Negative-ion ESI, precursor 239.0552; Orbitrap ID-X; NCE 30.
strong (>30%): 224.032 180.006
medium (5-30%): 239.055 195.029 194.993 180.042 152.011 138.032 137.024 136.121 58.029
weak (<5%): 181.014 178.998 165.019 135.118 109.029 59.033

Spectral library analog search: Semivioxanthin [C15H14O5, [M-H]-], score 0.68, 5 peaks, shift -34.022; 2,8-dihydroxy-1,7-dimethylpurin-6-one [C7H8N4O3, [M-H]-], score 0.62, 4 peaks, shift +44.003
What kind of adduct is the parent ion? [M-H]-
Formula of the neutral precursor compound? C11H12O6
What's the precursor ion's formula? C11H11O6-
What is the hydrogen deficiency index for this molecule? 6
Annotated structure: COc1c(O)cc2c(c1O)C(C(C)O)OC2=O
Name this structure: 4,6-dihydroxy-3-(1-hydroxyethyl)-5-methoxy-3H-2-benzofuran-1-one
